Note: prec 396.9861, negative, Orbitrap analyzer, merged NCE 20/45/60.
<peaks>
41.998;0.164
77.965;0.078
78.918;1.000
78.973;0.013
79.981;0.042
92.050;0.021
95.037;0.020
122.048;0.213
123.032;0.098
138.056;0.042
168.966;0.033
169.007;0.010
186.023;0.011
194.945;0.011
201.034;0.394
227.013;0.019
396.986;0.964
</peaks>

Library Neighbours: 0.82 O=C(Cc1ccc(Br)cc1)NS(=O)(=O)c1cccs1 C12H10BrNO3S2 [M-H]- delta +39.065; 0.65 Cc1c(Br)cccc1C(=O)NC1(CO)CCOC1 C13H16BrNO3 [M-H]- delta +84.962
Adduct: [M-H]-
Neutral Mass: 397.9936
Formula: C15H15BrN2O4S
Smiles: COc1ncc(C)cc1S(=O)(=O)NC(=O)Cc1ccc(Br)cc1
